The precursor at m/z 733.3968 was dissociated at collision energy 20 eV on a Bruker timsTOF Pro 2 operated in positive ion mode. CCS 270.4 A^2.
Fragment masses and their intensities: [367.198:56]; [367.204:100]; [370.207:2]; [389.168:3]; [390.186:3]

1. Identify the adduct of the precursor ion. [2M+H]+
2. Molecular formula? C22H26N2O3
